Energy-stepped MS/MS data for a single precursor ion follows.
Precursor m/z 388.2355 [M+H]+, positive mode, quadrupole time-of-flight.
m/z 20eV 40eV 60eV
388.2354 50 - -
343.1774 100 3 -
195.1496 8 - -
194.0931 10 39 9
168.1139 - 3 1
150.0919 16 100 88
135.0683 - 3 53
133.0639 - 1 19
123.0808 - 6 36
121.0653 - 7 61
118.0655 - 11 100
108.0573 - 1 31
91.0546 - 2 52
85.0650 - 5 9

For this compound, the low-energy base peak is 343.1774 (C18H23N4O3+) and the high-energy base peak is 118.0655 (C8H8N+).
FORMULA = C20H29N5O3
SMILES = N(C(=O)NCC(c1cccc(OC)c1)N(C)C)c1cnn(CC2CCCO2)c1
NAME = 1-[2-(dimethylamino)-2-(3-methoxyphenyl)ethyl]-3-{1-[(oxolan-2-yl)methyl]-1H-pyrazol-4-yl}urea
